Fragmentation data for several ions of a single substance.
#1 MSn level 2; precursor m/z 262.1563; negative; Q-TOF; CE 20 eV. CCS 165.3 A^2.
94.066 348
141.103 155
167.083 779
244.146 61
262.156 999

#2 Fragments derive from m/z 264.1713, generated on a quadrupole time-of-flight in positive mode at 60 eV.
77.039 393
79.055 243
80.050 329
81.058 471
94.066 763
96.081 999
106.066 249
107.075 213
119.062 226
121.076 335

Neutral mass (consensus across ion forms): 263.1636 from 262.1563 as [M-H]-, 263.1640 from 264.1713 as [M+H]+
{"formula": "C14H21N3O2", "fragments": "from the [M+H]+ precursor, 121.076 C7H9N2+; 96.081 C6H10N+; 94.066 C6H8N+; 81.058 C5H7N+; 77.039 C6H5+", "smiles": "CCc1[nH]ccc1C(=O)NC1(C(N)=O)CCCCC1"}
